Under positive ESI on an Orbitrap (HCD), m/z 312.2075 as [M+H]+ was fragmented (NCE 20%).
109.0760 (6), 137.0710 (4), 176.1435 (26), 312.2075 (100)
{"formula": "C19H25N3O", "groups": "amide, benzene ring, pyrrolidine, pyrazole", "smiles": "Cc1ccccc1CC1CCCN1C(=O)Cc1c(C)n[nH]c1C"}
